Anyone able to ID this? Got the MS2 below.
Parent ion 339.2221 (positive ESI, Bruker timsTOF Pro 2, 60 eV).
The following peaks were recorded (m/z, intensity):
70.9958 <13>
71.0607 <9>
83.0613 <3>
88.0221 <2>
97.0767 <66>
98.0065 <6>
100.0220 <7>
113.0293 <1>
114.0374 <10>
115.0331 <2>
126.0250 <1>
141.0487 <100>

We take [M+H]+, so the intact neutral weighs 339.2221 - 1.0073 = 338.2148 Da.
Filtering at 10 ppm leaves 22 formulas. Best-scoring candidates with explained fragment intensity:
C17H30N4OS +2.3 ppm, 100%
C14H28F2N4O3 +5.5 ppm, 99%
C10H27FN10S +6.9 ppm, 100%
Tie-break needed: C17H30N4OS = C10H27FN10S on fragment coverage. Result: C17H30N4OS (+2.3 ppm, RDBE 5).
Reading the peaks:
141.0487 C6H9N2S+, loss of C11H22N2O
100.0220 C4H6NS+, loss of C13H25N3O
98.0065 C4H4NS+, loss of C13H27N3O
97.0767 C5H9N2+, loss of C12H22N2OS
What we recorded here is 1-[4-({[2-(dimethylamino)-1,3-thiazol-4-yl]methyl}amino)piperidin-1-yl]-3,3-dimethylbutan-1-one, with formula C17H30N4OS and SMILES CN(C)c1nc(CNC2CCN(C(=O)CC(C)(C)C)CC2)cs1.
Closely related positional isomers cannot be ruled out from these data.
